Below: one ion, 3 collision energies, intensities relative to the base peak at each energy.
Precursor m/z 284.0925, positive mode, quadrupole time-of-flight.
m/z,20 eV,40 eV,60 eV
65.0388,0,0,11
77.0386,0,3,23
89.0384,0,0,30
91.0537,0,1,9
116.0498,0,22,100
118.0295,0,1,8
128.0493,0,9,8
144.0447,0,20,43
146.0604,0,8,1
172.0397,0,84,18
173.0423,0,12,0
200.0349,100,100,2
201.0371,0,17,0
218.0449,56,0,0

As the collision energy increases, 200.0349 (C11H6NO3+) gives way to 116.0498 (C8H6N+) as the dominant ion.
1. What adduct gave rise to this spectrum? [M+H]+
2. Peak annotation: 218.0449 C11H8NO4+, 200.0349 C11H6NO3+, 172.0397 C10H6NO2+, 144.0447 C9H6NO+, 116.0498 C8H6N+, 89.0384 C7H5+, 77.0386 C6H5+, 65.0388 C5H5+
3. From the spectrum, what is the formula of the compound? C16H13NO4
4. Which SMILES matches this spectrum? O=C(O)c1cccc(N2C(=O)C3C4C=CC(C4)C3C2=O)c1
